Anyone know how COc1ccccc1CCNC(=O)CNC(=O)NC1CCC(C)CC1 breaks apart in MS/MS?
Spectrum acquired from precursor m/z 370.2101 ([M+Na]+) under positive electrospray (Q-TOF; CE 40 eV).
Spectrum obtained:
370.2112;100 [C19H29N3NaO3+]
257.0907;45 [C12H14N2NaO3+]
231.1107;14
182.1276;5
125.0150;4
146.0732;3 [C8H8N3+]
80.0477;3 [C3H7NNa+]
Ion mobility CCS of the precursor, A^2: 190.0
